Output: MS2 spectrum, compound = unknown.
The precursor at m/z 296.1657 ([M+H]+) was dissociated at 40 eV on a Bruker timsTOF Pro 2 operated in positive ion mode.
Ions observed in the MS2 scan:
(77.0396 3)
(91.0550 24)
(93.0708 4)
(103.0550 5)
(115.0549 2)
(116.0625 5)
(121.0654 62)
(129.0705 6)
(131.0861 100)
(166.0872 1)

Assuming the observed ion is [M+H]+, M is 296.1657 - 1.0073 = 295.1584 Da.
10 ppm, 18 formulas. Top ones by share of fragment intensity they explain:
C16H22FNO3 +0.2 ppm, 97%
C12H21N7S +1.7 ppm, 67%
C19H21NO2 +4.0 ppm, 97%
C16H25NO2S -7.4 ppm, 97%
C12H18FN7O +9.3 ppm, 96%
Coverage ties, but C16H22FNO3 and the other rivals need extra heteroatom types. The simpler C19H21NO2 is right (+4.0 ppm; RDBE 10).
My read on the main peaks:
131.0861 C10H11+, loss of C9H11NO2
129.0705 C10H9+, loss of C9H13NO2
121.0654 C8H9O+, loss of C11H13NO
116.0625 C9H8+, loss of C10H14NO2
103.0550 C8H7+, loss of C11H15NO2
93.0708 C7H9+, loss of C12H13NO2
91.0550 C7H7+, loss of C12H15NO2; benzyl/tropylium
77.0396 C6H5+, loss of C13H17NO2; phenyl
The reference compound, CC(C(=O)NC1CCCc2ccccc21)c1cccc(O)c1, has the formula C19H21NO2.
The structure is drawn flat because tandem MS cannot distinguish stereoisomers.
